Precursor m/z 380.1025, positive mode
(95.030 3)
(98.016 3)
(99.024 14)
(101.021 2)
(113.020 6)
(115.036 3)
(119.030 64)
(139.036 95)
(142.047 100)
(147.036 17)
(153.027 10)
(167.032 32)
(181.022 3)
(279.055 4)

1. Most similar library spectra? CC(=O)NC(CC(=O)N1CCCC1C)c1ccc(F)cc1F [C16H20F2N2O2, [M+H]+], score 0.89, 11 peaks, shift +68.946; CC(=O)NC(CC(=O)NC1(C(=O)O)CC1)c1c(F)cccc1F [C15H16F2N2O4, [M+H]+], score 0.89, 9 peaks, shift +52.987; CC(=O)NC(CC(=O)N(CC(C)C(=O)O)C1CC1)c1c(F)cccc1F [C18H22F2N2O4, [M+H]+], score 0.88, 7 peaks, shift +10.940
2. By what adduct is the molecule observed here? [M+H]+
3. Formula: C18H13F4N3O2
4. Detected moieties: amide; benzene ring; aryl fluoride
5. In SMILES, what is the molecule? CC(=O)NC(Cc1nc(-c2ccc(F)c(F)c2)no1)c1c(F)cccc1F
6. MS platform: Bruker timsTOF Pro 2
7. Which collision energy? 60 eV
8. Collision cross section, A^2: 183.2
